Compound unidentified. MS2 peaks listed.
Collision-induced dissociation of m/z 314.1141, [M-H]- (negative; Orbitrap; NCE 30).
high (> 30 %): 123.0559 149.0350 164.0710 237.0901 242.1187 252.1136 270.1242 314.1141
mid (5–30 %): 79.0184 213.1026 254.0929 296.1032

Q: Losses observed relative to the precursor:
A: H2O (water) to 296.1032, CO2 (carbon dioxide) to 270.1242
Q: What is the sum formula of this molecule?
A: C16H17N3O4
Q: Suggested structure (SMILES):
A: c1cc(CN(C)C(=O)c2c(C)c(C)n[nH]c2=O)ccc1C(=O)O
